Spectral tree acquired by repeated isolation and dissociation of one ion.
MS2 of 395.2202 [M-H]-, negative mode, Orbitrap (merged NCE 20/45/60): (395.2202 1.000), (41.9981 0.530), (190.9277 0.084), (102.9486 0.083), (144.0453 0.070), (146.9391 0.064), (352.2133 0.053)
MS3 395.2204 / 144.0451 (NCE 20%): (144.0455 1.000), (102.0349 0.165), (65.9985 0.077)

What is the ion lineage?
C21H27N6O2-, minus C12H21N5O gives C9H6NO-
- Neutral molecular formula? C21H28N6O2
- Connectivity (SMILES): NC(=O)c1cc(C2CCCN(C(=O)c3ccc(N4CCCCCC4)nc3)C2)[nH]n1
